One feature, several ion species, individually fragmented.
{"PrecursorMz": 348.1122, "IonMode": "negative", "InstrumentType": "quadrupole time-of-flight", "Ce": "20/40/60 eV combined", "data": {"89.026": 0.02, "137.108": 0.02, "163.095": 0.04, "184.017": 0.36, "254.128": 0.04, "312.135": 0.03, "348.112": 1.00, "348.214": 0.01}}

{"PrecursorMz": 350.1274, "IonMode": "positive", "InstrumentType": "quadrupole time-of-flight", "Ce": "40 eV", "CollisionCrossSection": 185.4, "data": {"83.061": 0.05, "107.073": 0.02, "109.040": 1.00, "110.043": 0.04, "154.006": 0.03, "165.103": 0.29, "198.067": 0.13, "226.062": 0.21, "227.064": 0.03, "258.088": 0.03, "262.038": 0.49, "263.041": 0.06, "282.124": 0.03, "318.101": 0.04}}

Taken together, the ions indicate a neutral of 349.1195 from 348.1122 as [M-H]-, 349.1201 from 350.1274 as [M+H]+.
Anyone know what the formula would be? C17H20ClN3O3. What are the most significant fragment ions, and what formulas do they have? from the [M+H]+ precursor, 262.038 C12H9ClN3O2+; 226.062 C12H8N3O2+; 198.067 C11H8N3O+; 165.103 C9H13N2O+; 109.040 C5H5N2O+. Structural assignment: COC(=O)c1cccc(NC(=O)c2cnn(CC(C)C)c2C)c1Cl.
